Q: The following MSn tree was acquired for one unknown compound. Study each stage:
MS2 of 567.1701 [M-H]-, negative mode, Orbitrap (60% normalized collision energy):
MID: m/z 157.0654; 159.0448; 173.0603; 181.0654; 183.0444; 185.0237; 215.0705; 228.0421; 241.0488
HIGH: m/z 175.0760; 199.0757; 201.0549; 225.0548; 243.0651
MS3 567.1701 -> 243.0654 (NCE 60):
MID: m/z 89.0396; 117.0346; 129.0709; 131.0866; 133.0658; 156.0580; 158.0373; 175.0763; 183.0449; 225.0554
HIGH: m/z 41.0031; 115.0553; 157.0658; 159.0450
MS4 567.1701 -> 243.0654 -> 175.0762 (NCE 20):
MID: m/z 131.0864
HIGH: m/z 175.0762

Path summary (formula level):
C26H31O14- -(C12H20O10)-> C14H11O4-
{"formula": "C26H32O14", "class": "Phenylpropanoids and polyketides > Stilbenes > Stilbene glycosides", "np_class": "Shikimates and Phenylpropanoids > Stilbenoids > Monomeric stilbenes", "smiles": "OCC1OC(Oc2cc(O)cc(C=Cc3ccc(OC4OC(CO)C(O)C(O)C4O)cc3O)c2)C(O)C(O)C1O", "name": "Mulberroside A", "main_family": "Moraceae"}
